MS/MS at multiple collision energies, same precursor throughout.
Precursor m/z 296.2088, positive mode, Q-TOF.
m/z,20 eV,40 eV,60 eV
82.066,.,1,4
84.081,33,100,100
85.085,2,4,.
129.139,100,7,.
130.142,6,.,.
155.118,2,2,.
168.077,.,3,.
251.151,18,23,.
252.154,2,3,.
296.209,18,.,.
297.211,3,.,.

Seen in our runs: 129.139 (C7H17N2+) tops the low-energy scan, 84.081 (C5H10N+) tops the high-energy scan.
Adduct	[M+H]+
Fragments	251.151 C12H19N4O2+, 129.139 C7H17N2+, 84.081 C5H10N+
Formula	C14H25N5O2
Smiles	COCCn1cc(NC(=O)N2CCCC2CN(C)C)cn1
